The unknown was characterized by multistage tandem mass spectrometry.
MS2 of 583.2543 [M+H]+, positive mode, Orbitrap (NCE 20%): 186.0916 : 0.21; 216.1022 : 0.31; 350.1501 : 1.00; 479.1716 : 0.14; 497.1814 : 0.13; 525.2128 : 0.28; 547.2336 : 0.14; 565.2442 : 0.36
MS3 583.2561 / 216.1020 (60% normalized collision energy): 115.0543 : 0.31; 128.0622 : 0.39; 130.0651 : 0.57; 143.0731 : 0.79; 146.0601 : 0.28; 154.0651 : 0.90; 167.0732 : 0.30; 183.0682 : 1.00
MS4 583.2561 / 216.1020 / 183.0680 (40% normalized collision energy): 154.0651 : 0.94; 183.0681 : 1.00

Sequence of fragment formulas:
C33H35N4O6+, minus C20H21N3O4 gives C13H14NO2+, minus CH5O gives C12H9NO+
Formula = C33H34N4O6
Smiles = COC1C2(O)C(=O)N3C=CC(C)(C)c4[nH]c5ccccc5c4C=C3C(=O)N2C23C(CO)C(C)(C)N2c2ccccc2C13O
Name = Okaramine D
Reported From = Penicillium simplicissimum
